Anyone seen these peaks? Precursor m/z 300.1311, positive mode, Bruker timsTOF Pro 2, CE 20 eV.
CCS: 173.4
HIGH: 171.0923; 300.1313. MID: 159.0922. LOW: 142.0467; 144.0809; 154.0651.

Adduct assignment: [M+H]+. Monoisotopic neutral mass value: 299.1234. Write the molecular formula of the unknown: C17H15F2N3. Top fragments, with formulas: 171.0923 C11H11N2+, 159.0922 C10H11N2+, 142.0467 C7H6F2N+. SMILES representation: Cc1cccc(-c2[nH]ncc2CNc2ccc(F)cc2F)c1.
